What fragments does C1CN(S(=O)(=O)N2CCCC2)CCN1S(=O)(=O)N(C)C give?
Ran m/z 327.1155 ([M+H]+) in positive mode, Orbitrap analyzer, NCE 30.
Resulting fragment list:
mass/charge & Relative % \\
327.1133 & 13 \\
282.0578 & 35 \\
256.0420 & 12 \\
218.0957 & 7 \\
192.0801 & 12 \\
179.0848 & 33 \\
166.0610 & 8 \\
149.0377 & 48 \\
134.0268 & 100 \\
108.0112 & 9 \\
86.0837 & 5 \\
85.0758 & 6 \\
83.0602 & 33 \\
72.0806 & 4 \\
71.0603 & 4 \\
70.0650 & 7 \\
58.0650 & 5 \\
44.0495 & 3 \\
